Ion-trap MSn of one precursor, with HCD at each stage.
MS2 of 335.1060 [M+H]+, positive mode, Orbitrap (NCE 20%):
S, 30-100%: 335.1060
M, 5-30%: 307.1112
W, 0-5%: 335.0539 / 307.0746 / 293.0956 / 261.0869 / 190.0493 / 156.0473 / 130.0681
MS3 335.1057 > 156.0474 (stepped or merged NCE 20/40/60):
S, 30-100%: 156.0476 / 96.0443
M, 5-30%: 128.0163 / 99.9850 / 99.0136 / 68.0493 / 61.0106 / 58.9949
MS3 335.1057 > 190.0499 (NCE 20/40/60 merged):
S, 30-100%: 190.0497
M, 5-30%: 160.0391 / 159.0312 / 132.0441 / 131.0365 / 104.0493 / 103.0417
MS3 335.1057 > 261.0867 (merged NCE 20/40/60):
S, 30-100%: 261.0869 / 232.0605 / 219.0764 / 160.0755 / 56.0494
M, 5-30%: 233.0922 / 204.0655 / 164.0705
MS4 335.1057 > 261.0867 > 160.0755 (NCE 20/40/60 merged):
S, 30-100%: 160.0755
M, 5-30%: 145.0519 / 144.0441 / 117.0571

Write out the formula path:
C16H19N2O4S+ -(C9H9NO3)-> C7H10NOS+
C16H19N2O4S+ -(C6H11NOS)-> C10H8NO3+
C16H19N2O4S+ -(C3H6S)-> C13H13N2O4+ -(C3H3NO3)-> C10H10NO+
FORMULA	C16H18N2O4S
SMILES	COC(=O)c1ccc(N2C(=O)CC(N3CCSCC3)C2=O)cc1
